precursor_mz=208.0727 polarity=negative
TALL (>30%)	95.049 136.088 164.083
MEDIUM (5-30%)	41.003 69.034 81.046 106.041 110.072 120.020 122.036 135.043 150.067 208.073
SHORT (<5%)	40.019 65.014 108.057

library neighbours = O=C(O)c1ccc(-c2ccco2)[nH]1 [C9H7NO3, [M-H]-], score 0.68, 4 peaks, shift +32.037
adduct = [M-H]-
formula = C9H11N3O3
fragments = 164.083 C8H10N3O-; 136.088 C7H10N3-; 135.043 C6H5N3O-; 120.020 C5H2N3O-; 95.049 C4H5N3-
smiles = n12nc(C)cc1N(CC(=O)O)C(=O)CC2
name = 2-{2-methyl-5-oxo-4H,5H,6H,7H-pyrazolo[1,5-a]pyrimidin-4-yl}acetic acid
instrument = Orbitrap ID-X
collision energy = NCE 20/30/60 merged
